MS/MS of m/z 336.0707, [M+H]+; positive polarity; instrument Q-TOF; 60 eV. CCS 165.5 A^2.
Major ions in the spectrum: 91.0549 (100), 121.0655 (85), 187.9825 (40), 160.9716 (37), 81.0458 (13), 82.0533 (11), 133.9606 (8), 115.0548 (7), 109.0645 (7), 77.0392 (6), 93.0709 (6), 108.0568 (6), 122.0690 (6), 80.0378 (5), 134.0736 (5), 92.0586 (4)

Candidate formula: C15H18BrN3O
SMILES: CCC(c1ccccc1OC)N(C)c1ncncc1Br
